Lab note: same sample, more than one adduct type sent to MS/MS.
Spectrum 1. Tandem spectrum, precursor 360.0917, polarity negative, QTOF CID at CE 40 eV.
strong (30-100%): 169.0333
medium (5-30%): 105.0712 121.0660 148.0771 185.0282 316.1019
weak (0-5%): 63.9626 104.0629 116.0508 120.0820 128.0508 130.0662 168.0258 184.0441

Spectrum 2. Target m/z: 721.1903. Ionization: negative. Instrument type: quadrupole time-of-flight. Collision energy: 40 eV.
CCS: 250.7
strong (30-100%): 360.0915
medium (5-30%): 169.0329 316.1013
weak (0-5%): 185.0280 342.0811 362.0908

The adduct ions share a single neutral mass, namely 361.0990 from 360.0917 as [M-H]-, 361.0988 from 721.1903 as [2M-H]-.
1. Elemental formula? C18H19NO5S
2. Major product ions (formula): from the [M-H]- precursor, 316.1019 C17H18NO3S-, 185.0282 C8H9O3S-, 169.0333 C8H9O2S-, 148.0771 C9H10NO-, 105.0712 C8H9-
3. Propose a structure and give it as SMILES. Cc1cc(S(=O)(=O)N2CC(O)Cc3ccccc32)cc(C(=O)O)c1C
